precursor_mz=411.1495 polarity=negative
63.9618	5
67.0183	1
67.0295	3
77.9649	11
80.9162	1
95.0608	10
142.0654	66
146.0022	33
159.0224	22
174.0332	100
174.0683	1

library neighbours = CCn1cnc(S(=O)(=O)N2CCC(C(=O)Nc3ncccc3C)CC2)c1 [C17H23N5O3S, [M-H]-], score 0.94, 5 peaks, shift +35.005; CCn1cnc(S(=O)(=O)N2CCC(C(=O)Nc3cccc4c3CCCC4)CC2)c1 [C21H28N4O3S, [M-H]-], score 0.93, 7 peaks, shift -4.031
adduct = [M-H]-
candidate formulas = C21H24N4O3S (-0.3 ppm), C15H23F3N4O6 (-0.5 ppm), C18H28ClF3N2OS (+1.2 ppm), C10H26F2N6O7S (+3.9 ppm); 80 CHNOPSFCl formulas within 5 ppm
formula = C21H24N4O3S
rdbe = 12
groups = amide, sulfonamide, benzene ring, piperidine, imidazole
smiles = CCn1cnc(S(=O)(=O)N2CCC(C(=O)Nc3cccc4ccccc34)CC2)c1
name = 1-[(1-ETHYL-1H-IMIDAZOL-4-YL)SULFONYL]-N-(NAPHTHALEN-1-YL)PIPERIDINE-4-CARBOXAMIDE
instrument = Orbitrap ID-X
collision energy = NCE 60%
